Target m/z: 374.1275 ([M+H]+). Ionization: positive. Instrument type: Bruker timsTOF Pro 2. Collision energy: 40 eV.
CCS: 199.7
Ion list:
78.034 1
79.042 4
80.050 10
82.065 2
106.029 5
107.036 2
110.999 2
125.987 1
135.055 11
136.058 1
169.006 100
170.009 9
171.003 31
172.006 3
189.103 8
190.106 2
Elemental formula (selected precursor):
C19H21ClN3O3+
Which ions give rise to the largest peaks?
169.006 C8H6ClO2+; 135.055 C7H7N2O+; 80.050 C5H6N+
The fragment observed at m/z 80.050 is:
C5H6N+
What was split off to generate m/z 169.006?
C11H15N3O
Which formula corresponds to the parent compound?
C19H20ClN3O3
Unsaturation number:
11
Any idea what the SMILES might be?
COc1cc(Cl)ccc1C(=O)NC1CCN(C(=O)c2ccncc2)CC1
